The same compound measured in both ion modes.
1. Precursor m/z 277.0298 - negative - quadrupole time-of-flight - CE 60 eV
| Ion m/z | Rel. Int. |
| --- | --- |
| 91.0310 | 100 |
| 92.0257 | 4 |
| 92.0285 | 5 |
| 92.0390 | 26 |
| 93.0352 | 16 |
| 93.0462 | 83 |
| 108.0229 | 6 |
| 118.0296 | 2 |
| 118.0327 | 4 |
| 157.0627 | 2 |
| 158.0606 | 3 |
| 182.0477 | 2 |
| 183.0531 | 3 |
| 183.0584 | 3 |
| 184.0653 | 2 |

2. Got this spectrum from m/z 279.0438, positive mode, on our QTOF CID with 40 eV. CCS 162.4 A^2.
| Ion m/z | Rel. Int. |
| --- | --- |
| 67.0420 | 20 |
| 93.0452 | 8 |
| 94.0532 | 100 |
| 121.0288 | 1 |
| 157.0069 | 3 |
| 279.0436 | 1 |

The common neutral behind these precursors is 278.0371 from 277.0298 as [M-H]-; 278.0365 from 279.0438 as [M+H]+.
1. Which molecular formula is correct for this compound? C12H10N2O4S
2. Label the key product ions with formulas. from the [M-H]- precursor, 108.0229 C6H4O2-; 93.0462 C5H5N2-; 93.0352 C6H5O-; 92.0390 C5H4N2-; 91.0310 C5H3N2-
3. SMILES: O=S(=O)(Nc1cccnc1)c1ccc2c(c1)OCO2
